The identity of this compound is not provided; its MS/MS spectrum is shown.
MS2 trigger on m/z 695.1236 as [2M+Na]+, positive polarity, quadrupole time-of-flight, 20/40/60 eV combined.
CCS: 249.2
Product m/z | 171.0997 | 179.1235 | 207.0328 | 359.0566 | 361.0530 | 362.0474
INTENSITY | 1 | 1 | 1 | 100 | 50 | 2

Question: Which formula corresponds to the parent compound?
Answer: C16H14ClFN2O3
Question: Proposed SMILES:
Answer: CNC(=O)c1cc(NC(=O)Cc2ccc(O)cc2Cl)ccc1F
